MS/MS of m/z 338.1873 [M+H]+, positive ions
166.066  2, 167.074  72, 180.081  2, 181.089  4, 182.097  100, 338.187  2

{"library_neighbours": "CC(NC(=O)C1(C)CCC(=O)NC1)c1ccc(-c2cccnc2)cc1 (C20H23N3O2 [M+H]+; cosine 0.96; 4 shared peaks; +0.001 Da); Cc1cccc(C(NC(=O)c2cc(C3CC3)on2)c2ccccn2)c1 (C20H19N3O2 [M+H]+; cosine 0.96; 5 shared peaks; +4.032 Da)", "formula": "C20H23N3O2", "smiles": "CC(=O)N1CC(C(=O)N(C)C(c2ccc(C)cc2)c2ccccn2)C1", "instrument": "Bruker timsTOF Pro 2", "collision_energy": "20/40/60 eV combined", "ccs": "178.5"}
